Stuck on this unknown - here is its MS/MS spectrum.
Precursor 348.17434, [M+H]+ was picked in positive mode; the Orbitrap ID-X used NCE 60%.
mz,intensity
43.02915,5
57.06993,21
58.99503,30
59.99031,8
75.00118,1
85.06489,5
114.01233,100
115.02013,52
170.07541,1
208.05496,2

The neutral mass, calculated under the [M+H]+ assumption, is 348.17434 - 1.0073 = 347.1671 Da.
Got 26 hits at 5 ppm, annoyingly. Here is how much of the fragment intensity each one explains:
C18H25N3O2S +0.9 ppm, 100%
C11H25N9S2 -1.1 ppm, 98%
C15H26FN3O3S -2.4 ppm, 100%
Result: C18H25N3O2S (+0.9 ppm, RDBE 8). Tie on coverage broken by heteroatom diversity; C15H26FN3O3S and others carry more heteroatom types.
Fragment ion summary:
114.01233 C3H4N3S+, loss of C15H22O2
85.06489 C5H9O+, loss of C13H17N3OS
57.06993 C4H9+, loss of C14H17N3O2S; butyl cation
Identified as CCCCC(=O)Nc1nnc(COc2ccc(C(C)(C)C)cc2)s1 (molecular formula C18H25N3O2S).
